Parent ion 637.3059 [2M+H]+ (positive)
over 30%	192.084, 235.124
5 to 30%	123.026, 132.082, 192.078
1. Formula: C16H19FN4O2
2. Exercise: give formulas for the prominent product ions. 235.124 C13H16FN2O+
3. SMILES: Cc1nnc(CN2CCCN(C(=O)c3ccc(F)cc3)CC2)o1
4. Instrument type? Bruker timsTOF Pro 2
5. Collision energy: 60 eV
6. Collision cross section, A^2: 242.7
